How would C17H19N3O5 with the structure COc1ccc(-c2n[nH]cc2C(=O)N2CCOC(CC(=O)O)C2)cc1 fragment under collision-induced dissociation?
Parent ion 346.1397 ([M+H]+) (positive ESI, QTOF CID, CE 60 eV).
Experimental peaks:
77.038	14
107.049	7
119.049	10
130.053	7
131.037	9
145.066	13
146.061	100
158.048	57
158.061	7
174.056	76
186.043	35
201.066	57
CCS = 180.7
